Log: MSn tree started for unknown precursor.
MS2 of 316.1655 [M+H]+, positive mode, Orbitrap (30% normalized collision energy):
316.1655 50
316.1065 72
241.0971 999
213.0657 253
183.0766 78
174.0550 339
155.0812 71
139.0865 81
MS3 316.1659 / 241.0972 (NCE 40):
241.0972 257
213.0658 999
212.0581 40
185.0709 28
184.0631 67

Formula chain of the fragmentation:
C17H22N3O3+, minus C3H9NO gives C14H13N2O2+
{"formula": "C17H21N3O3", "smiles": "CCOc1ccc(Nc2ncccc2C(=O)NCC(C)O)cc1"}
